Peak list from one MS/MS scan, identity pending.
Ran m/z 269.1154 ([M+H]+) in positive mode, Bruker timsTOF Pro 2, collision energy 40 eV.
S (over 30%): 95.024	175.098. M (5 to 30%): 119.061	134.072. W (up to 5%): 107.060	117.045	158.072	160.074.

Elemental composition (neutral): C13H12N6O
Name: N-[3-(1-methyl-1H-1,2,4-triazol-3-yl)phenyl]-1H-pyrazole-3-carboxamide
Write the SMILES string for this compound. Cn1cnc(-c2cccc(NC(=O)c3cc[nH]n3)c2)n1
